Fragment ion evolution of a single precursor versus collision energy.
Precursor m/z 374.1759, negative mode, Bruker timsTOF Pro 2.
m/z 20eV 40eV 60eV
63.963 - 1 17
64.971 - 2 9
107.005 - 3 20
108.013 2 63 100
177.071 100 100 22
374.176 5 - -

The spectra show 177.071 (C6H13N2O2S-) as the strongest signal at low energy, with 108.013 (C2H6NO2S-) taking its place at high energy.
{"adduct": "[M-H]-", "fragments": "177.071 C6H13N2O2S-, 108.013 C2H6NO2S-, 107.005 C2H5NO2S-, 63.963 O2S-", "formula": "C16H29N3O5S", "smiles": "C1CC(NC(=O)N2CCC(S(=O)(=O)NCC)C2)CC2(CCOCC2)O1", "name": "N-{1,9-dioxaspiro[5.5]undecan-4-yl}-3-(ethylsulfamoyl)pyrrolidine-1-carboxamide"}
